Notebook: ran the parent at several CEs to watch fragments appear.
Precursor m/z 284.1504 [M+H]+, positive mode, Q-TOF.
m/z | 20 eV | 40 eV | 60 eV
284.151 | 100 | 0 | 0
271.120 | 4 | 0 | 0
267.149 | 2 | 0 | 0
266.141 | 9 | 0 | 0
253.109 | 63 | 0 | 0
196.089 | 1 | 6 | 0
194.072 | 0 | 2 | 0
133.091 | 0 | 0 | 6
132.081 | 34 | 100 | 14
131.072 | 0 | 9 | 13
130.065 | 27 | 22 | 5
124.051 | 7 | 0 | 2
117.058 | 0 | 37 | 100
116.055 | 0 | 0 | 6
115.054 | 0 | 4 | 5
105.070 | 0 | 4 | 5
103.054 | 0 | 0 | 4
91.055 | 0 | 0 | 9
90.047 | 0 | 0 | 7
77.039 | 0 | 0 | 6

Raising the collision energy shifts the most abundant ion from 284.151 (C15H18N5O+) to 117.058 (C8H7N+).
{"formula": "C15H17N5O", "smiles": "CNC(=O)c1ccc(NCc2ccc3c(c2)CNC3)nn1"}
